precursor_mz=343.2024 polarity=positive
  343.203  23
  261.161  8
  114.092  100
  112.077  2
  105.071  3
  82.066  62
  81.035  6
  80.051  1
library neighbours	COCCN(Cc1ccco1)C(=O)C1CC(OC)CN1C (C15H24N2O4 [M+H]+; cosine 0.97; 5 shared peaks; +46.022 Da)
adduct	[M+H]+
candidate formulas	C20H26N2O3 (+2.3 ppm), C12H31ClN6OS (-5.1 ppm), C20H29ClF2 (+7.4 ppm); 39 CHNOPSFCl formulas within 10 ppm
formula	C20H26N2O3
precursor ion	C20H27N2O3+
smiles	COC1CC(C(=O)N(Cc2cccc(C)c2)Cc2ccco2)N(C)C1
name	(2S,4S)-N-[(furan-2-yl)methyl]-4-methoxy-1-methyl-N-[(3-methylphenyl)methyl]pyrrolidine-2-carboxamide
instrument	Bruker timsTOF Pro 2
collision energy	20/40/60 eV combined
ccs	182.1
